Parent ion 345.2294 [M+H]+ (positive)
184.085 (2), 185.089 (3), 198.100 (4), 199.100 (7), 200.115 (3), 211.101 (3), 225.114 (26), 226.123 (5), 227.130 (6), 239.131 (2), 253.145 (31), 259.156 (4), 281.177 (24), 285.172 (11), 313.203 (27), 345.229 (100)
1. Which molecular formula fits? C19H28N4O2
2. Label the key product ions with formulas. 313.203 C18H25N4O+, 285.172 C16H21N4O+, 281.177 C17H21N4+, 259.156 C14H19N4O+, 253.145 C15H17N4+, 227.130 C13H15N4+, 225.114 C13H13N4+, 199.100 C11H11N4+
3. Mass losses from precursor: CH4O (methanol) to 313.203
4. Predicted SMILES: COC1CCCN(c2cc(C)nc(N3CCCC(OC)C3)c2C#N)C1
5. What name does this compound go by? 2,4-bis(3-methoxypiperidin-1-yl)-6-methylpyridine-3-carbonitrile
6. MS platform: Bruker timsTOF Pro 2
7. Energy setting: stepped 20/40/60 eV
8. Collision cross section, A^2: 184.6
